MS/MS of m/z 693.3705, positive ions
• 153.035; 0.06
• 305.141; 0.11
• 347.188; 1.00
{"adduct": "[2M+H]+", "formula": "C18H23FN4O2", "smiles": "COc1cc(C(=O)N2CCC(c3nncn3C(C)C)CC2)ccc1F", "instrument": "Bruker timsTOF Pro 2", "collision_energy": "40 eV", "ccs": "258.1"}
